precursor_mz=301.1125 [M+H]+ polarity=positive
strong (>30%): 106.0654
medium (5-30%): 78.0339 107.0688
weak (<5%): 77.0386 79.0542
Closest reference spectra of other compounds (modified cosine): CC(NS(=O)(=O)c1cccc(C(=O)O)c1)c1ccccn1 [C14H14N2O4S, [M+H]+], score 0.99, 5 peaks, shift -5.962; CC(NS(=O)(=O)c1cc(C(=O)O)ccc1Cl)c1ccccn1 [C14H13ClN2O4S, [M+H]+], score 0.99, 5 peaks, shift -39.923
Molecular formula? C15H16N4OS
Main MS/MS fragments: 106.0654 C7H8N+; 78.0339 C5H4N+
Ring/double-bond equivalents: 10
Structure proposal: c1ccc(-c2nnc(CN(C)C(C)c3ccccn3)o2)s1
Which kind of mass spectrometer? Bruker timsTOF Pro 2
Energy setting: 60 eV
CCS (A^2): 169.7
